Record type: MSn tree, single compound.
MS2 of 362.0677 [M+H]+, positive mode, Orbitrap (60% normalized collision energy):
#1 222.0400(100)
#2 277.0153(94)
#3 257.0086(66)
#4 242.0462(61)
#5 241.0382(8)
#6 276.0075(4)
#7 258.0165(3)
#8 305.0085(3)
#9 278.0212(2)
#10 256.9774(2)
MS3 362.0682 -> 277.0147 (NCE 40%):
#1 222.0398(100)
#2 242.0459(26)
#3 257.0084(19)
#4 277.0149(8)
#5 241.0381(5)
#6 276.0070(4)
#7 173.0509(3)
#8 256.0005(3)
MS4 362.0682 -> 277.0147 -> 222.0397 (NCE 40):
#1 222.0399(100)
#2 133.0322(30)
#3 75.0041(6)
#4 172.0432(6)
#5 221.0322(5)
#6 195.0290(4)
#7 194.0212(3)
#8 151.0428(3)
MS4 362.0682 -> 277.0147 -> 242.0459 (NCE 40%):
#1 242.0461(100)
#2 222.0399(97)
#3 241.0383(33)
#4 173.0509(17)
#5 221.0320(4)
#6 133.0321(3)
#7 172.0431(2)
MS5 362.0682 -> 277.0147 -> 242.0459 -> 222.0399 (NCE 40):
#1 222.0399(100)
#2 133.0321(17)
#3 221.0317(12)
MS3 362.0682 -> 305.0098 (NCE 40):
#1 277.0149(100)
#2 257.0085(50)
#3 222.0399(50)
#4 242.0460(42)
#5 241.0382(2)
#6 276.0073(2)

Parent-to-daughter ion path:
C15H13ClF4N3O+ -(C4H7NO)-> C11H6ClF4N2+ -(ClFH)-> C11H5F3N2+
C15H13ClF4N3O+ -(C4H7NO)-> C11H6ClF4N2+ -(Cl)-> C11H6F4N2+ -(FH)-> C11H5F3N2+
C15H13ClF4N3O+ -(C3H7N)-> C12H6ClF4N2O+
What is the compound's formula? C15H12ClF4N3O
Identify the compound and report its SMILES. Cn1cc(C(F)(F)F)nc1-c1cc(C(=O)NC2CC2)c(Cl)cc1F
Q: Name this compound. 2-chloro-N-cyclopropyl-4-fluoro-5-[1-methyl-4-(trifluoromethyl)-1H-imidazol-2-yl]benzamide
